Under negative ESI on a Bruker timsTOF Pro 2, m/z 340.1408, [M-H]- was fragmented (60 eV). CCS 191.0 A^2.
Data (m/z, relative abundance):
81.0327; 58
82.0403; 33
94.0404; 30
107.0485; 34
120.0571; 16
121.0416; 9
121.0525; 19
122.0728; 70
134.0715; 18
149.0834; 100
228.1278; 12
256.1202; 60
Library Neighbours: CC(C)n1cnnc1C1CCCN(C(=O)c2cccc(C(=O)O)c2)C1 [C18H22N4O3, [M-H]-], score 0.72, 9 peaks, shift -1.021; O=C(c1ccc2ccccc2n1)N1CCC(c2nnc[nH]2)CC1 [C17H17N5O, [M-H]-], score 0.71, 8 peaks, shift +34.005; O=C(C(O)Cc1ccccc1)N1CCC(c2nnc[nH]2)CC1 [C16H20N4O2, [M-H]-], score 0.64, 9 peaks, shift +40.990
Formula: C17H19N5O3
Fragments: 256.1202 C13H14N5O-; 149.0834 C7H9N4-; 134.0715 C7H8N3-; 122.0728 C6H8N3-; 120.0571 C6H6N3-; 94.0404 C4H4N3-; 82.0403 C3H4N3-; 81.0327 C5H5O-
Smiles: C1CC1n1cnnc1C1CCCN(C(=O)c2ccc(C(=O)O)cn2)C1
